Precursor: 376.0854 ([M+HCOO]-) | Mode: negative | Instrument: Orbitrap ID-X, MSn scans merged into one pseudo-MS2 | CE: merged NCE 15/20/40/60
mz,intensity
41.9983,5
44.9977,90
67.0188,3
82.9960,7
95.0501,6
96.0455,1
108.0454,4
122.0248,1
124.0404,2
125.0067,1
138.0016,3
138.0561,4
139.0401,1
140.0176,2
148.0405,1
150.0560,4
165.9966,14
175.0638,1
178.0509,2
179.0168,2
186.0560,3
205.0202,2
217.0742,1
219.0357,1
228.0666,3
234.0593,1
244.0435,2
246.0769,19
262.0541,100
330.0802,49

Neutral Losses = CH2O2 (formic acid from the adduct) to 330.0802
Formula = C17H17NO4S
Smiles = Cc1cc(C(=O)NCC(O)(c2ccsc2)c2ccco2)c(C)o1
